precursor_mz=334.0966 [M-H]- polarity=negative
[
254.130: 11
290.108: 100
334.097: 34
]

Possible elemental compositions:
C16H18ClN3O3 (+0.6 ppm), C12H16F3N5OS (+3.3 ppm), C12H19F2N5S2 (-3.3 ppm), C10H18F4N3O3P (+5.0 ppm), C12H14ClN9O (+8.6 ppm); 71 CHNOPSFCl formulas within 10 ppm
So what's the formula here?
C16H18ClN3O3
In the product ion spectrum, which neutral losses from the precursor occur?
CO2 (carbon dioxide) to 290.108
Structure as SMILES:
Cc1c(C(=O)Nc2ccc(Cl)c(C(=O)O)c2)cnn1C(C)(C)C
MS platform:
Bruker timsTOF Pro 2
CE:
20 eV
Collision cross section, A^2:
178.7
